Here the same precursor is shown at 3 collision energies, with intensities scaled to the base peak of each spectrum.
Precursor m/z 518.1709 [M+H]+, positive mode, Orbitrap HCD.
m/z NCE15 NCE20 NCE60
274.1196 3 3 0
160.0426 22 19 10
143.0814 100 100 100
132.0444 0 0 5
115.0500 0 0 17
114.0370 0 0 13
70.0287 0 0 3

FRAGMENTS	160.0426 C6H10NO2S+; 143.0814 C6H11N2O2+; 115.0500 C4H7N2O2+; 114.0370 C5H8NS+
FORMULA	C23H27N5O7S
CLASS	Carboxylic acids and derivatives / Amino acids, peptides, and analogues
SMILES	CCN1CCN(C(=O)NC(C(=O)NC2C(=O)N3C2SC(C)(C)C3C(=O)O)c2ccccc2)C(=O)C1=O
NAME	piperacillin
